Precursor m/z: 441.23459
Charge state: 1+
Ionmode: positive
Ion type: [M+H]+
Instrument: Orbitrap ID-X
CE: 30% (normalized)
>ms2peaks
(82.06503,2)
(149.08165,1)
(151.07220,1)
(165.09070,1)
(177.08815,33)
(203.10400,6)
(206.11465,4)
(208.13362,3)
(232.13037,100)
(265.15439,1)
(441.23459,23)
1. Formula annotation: C21H28N8O3
2. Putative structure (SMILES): COc1ccc(CCNC(=O)CN2CCN(c3ncnc4c3nnn4C)CC2)cc1OC
